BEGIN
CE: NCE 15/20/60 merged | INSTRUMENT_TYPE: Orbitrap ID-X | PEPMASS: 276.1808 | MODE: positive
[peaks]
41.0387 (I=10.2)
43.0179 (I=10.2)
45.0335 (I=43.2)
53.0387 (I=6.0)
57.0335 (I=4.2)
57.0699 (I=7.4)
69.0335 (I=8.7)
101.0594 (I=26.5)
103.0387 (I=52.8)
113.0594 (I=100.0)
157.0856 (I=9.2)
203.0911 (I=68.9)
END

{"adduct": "[M+NH4]+", "neutral_mass": "258.1467", "precursor_ion": "C13H26NO5+", "fragments": "203.0911 C9H15O5+; 157.0856 C8H13O3+; 113.0594 C6H9O2+; 103.0387 C4H7O3+; 101.0594 C5H9O2+; 45.0335 C2H5O+; 43.0179 C2H3O+; 41.0387 C3H5+", "diagnostic_ions": "57.0699 = butyl cation", "formula": "C13H22O5", "rdbe": "3", "groups": "ester; alkyne", "smiles": "C#CCOCCOCCOCC(=O)OC(C)(C)C", "name": "PROPARGYL-PEG2-CH2CO2TBU"}
